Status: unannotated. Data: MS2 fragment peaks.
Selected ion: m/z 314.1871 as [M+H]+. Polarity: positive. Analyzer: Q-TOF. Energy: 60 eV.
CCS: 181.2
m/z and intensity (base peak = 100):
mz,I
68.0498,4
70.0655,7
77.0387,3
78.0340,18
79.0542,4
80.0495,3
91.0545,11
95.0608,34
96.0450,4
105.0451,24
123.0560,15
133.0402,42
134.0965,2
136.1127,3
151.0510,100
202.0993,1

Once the [M+H]+ adduct is accounted for, M = 314.1871 - 1.0073 = 313.1798 Da.
Against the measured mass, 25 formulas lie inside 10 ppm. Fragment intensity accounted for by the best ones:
C11H23N9S +0.4 ppm, 78%
C15H24FN3O3 -1.1 ppm, 85%
C18H23N3O2 +2.5 ppm, 100%
C11H20FN9O +7.5 ppm, 63%
C15H27N3O2S -8.2 ppm, 84%
C18H23N3O2 explains the most fragment signal, so it is taken as the formula (+2.5 ppm, 9 rings plus double bonds).
Explained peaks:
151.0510 C7H7N2O2+, loss of C11H17N
133.0402 C7H5N2O+, loss of C11H19NO
123.0560 C6H7N2O+, loss of C12H17NO
105.0451 C6H5N2+, loss of C12H19NO2
95.0608 C5H7N2+, loss of C13H17NO2
91.0545 C7H7+, loss of C11H17N3O2
78.0340 C5H4N+, loss of C13H20N2O2
Fragment-to-structure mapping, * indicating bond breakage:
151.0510 *Oc1ncc(C)cc1NC(*)=O
133.0402 *C(=O)Nc1cc(C)cnc1*
123.0560 *Nc1cc(C)cnc1O*
105.0451 *Nc1cc(C)cnc1*
ID: CCOc1ncc(C)cc1NC(=O)N1CC2C3C=CC(C3)C2C1  FORMULA: C18H23N3O2
Closely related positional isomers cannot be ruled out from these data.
